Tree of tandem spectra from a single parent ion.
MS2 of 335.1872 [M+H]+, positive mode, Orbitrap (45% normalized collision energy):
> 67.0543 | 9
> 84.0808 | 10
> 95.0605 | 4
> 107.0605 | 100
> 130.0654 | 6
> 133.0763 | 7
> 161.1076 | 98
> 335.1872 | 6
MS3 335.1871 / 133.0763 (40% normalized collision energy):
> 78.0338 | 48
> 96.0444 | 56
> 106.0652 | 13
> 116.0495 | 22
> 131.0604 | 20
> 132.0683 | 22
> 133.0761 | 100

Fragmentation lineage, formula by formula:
C20H23N4O+, minus C12H14N2O gives C8H9N2+
{"formula": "C20H22N4O", "smiles": "N#Cc1ccc(CCC(=O)NCC2CCCN2c2ccccn2)cc1"}
